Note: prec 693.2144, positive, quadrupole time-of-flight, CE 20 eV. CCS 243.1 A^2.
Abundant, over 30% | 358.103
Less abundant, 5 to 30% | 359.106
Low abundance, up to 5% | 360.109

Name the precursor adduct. [2M+Na]+
What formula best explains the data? C18H16F3NO2
